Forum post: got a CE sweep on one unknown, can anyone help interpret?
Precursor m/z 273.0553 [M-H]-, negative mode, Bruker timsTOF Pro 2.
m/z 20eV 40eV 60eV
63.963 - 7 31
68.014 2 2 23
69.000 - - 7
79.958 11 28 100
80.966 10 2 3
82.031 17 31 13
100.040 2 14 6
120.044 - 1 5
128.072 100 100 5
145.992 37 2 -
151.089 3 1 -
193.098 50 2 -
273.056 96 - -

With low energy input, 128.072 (C6H10NO2-) is the prominent product ion; with high energy input, 79.958 (O3S-) is.
Q: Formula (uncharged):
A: C10H14N2O5S
Q: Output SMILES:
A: O=C(O)CN(C1CCC1)S(=O)(=O)Cc1ccon1
